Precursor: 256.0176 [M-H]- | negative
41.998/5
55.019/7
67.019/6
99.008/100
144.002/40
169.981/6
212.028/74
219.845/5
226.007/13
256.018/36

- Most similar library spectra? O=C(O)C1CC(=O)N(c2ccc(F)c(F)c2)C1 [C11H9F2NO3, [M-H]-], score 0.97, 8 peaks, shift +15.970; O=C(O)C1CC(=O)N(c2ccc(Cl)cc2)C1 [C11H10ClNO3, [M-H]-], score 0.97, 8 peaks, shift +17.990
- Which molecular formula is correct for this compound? C11H9ClFNO3
- Groups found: carboxylic acid, lactam, benzene ring, aryl fluoride, aryl chloride
- Deduced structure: Clc1ccc(N2CC(C(=O)O)CC2=O)cc1F
- So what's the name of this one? 1-(4-chloro-3-fluorophenyl)-5-oxopyrrolidine-3-carboxylic acid
- MS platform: Orbitrap ID-X
- CE: stepped or merged NCE 20/30/60
